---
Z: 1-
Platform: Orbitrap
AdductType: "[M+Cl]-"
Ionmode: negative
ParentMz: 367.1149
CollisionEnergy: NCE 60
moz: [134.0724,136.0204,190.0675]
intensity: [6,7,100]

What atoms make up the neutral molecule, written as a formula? C17H18F2N4O
Rings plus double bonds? 10
Functional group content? amide, benzene ring, piperidine, aryl fluoride
Structure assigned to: N-(2,4-difluorophenyl)-1-(6-methylpyridazin-3-yl)piperidine-3-carboxamide
Please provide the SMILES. Cc1ccc(N2CCCC(C(=O)Nc3ccc(F)cc3F)C2)nn1
